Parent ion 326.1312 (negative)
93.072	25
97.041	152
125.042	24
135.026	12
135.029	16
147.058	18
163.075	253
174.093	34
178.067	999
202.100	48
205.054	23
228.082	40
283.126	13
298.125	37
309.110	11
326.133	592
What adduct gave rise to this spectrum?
[M-H]-
Monoisotopic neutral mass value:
327.1383
Formula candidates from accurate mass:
C18H18FN3O2 (+0.5 ppm), C14H24ClF2NO3 (-8.6 ppm), C15H22FN3O2S (-9.8 ppm); 40 CHNOPSFCl formulas within 10 ppm
Elemental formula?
C18H18FN3O2
Which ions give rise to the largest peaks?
298.125 C18H17FNO2-, 178.067 C10H9FNO-, 97.041 C4H5N2O-
Present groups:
amide; benzene ring; furan; aryl fluoride; alkyne
Structural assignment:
c1(C(C)NC(=O)CCC2(CCC#C)N=N2)cc2cc(F)ccc2o1
Record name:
3-[3-(but-3-yn-1-yl)-3H-diazirin-3-yl]-N-[1-(5-fluoro-1-benzofuran-2-yl)ethyl]propanamide
MS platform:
Bruker timsTOF Pro 2
CE:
20 eV
Collision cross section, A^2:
180.1
